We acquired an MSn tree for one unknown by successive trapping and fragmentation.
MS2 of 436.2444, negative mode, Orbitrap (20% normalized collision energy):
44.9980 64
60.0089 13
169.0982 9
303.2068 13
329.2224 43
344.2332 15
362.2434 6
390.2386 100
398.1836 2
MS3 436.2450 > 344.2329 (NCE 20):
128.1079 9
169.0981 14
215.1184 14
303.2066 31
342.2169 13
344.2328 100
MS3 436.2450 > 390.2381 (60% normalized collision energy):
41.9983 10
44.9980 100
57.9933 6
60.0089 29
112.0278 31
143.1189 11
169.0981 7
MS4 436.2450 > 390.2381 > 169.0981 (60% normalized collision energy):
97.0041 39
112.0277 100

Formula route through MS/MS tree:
C22H34N3O6- -(C2H4O4)-> C20H30N3O2-
C22H34N3O6- -(CH2O2)-> C21H32N3O4- -(C13H19NO2)-> C8H13N2O2-
Adduct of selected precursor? [M+HCOO]-. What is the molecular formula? C21H33N3O4. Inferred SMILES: CNC(=O)C(NC(=O)C(CCCc1ccccc1)C(C)N(O)C=O)C(C)(C)C.
